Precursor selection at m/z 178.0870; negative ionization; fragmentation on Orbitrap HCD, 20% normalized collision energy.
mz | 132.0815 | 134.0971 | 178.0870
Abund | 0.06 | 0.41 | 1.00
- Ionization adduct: [M-H]-
- Top-ranked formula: C10H13NO2
- Which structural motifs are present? carboxylic acid; aniline nitrogen; benzene ring
- Candidate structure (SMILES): Cc1cccc(C)c1NCC(=O)O
